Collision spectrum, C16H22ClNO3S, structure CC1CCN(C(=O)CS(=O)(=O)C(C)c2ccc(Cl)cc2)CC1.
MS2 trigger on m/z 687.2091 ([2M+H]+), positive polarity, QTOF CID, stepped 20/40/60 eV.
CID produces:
103.055 28
124.113 30
126.091 58
141.116 42
142.123 999
188.074 33
206.086 648
344.108 958
